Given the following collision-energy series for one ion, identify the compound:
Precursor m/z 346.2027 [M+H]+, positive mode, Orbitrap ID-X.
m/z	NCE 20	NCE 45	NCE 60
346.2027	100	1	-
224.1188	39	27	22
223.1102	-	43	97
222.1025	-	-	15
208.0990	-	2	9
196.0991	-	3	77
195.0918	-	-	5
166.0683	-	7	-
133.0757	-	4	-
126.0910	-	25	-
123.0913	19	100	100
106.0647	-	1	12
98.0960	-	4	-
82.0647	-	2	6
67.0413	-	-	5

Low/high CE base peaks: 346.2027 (C21H24N5+) / 123.0913 (C7H11N2+).
1. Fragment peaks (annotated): 224.1188 C14H14N3+, 223.1102 C14H13N3+, 222.1025 C14H12N3+, 196.0991 C13H12N2+, 123.0913 C7H11N2+, 106.0647 C7H8N+
2. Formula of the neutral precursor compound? C21H23N5
3. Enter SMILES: Cc1cccn2cc(-c3ccc(NC(C)c4cc(C)n(C)n4)cc3)nc12
